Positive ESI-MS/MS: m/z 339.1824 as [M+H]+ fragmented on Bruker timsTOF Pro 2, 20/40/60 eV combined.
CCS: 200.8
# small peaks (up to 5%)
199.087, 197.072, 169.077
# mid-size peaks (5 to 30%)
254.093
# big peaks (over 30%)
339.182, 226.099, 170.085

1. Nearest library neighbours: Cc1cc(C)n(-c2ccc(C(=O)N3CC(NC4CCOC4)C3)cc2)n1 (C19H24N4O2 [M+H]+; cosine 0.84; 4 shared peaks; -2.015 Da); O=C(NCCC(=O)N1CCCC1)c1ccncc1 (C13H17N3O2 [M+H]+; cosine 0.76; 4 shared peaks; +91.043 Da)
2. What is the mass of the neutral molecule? 338.1743
3. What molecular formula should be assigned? C19H22N4O2
4. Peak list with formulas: 254.093 C14H12N3O2+; 226.099 C13H12N3O+; 170.085 C11H10N2+
5. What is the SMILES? O=C(CNC(=O)c1ccc(Nc2ccncc2)cc1)N1CCCCC1
